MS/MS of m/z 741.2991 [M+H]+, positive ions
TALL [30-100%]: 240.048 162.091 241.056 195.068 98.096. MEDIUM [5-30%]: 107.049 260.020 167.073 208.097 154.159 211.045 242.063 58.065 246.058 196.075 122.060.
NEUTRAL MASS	740.2914
FORMULA	C37H48N4O8S2
PRECURSOR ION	C37H49N4O8S2+
FRAGMENTS	260.020 C13H10NOS2+; 240.048 C14H10NOS+; 162.091 C10H12NO+; 107.049 C7H7O+; 98.096 C6H12N+
NAME	Odevixibat
SMILES	CCCCC1(CCCC)CN(c2ccccc2)c2cc(SC)c(OCC(=O)NC(C(=O)NC(CC)C(=O)O)c3ccc(O)cc3)cc2S(=O)(=O)N1
INSTRUMENT	Orbitrap ID-X
COLLISION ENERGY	NCE 60
